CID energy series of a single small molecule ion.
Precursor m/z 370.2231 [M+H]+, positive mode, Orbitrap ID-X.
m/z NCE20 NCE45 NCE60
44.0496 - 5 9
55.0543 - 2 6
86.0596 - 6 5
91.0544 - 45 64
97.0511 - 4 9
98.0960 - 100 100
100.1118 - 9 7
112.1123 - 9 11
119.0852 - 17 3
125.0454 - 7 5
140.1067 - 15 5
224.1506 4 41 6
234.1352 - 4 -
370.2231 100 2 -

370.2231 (C20H28N5O2+) rules the low-energy spectrum, and 98.0960 (C6H12N+) rules the high-energy one.
Question: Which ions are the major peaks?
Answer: 224.1506 C10H18N5O+, 140.1067 C8H14NO+, 119.0852 C9H11+, 112.1123 C7H14N+, 98.0960 C6H12N+, 91.0544 C7H7+
Question: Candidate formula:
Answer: C20H27N5O2
Question: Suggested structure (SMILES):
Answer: CCC(C(=O)Nc1ncn(CC(=O)N2CCCCCC2)n1)c1ccccc1
